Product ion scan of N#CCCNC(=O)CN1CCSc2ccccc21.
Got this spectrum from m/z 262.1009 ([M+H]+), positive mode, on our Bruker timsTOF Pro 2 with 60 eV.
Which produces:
**intense** 109.012, 136.023
**moderate** 77.039, 130.066
**faint** 65.039, 149.030, 150.038
Ion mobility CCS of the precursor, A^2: 157.1
